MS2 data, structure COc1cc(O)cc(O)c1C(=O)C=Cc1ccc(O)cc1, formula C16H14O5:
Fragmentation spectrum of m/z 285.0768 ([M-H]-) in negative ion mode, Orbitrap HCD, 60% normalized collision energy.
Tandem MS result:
Peak m/z intensité
1 65.0027 28
2 89.0026 7
3 91.0183 6
4 94.0054 14
5 97.0288 15
6 119.0495 100
7 122.0002 9
8 149.9950 7
9 151.0029 5
10 164.0106 5
11 165.0184 5
12 269.0444 9
